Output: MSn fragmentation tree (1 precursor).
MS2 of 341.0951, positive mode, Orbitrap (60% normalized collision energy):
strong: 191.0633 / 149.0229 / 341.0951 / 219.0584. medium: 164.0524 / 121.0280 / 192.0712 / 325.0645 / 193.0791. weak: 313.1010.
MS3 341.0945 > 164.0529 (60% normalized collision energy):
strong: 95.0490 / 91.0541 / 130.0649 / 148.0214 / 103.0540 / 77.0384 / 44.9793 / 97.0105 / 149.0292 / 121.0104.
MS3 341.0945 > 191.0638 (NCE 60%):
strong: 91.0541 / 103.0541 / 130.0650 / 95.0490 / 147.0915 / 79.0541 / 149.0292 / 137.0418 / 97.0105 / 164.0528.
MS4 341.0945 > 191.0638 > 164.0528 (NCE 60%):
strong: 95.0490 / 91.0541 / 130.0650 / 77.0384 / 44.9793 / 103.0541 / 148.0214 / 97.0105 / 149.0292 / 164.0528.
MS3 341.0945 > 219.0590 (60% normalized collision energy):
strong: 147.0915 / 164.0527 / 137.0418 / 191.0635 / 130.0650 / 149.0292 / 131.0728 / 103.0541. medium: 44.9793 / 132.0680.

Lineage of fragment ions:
C18H17N2O3S+ -(C8H6O3)-> C10H11N2S+ -(CHN)-> C9H10NS+
C18H17N2O3S+ -(C7H6O2)-> C11H11N2OS+
{"adduct": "[M+H]+", "formula": "C18H16N2O3S", "smiles": "Cc1nc2sc(C(=O)c3ccc4c(c3)OCO4)c(N)c2c(C)c1C"}
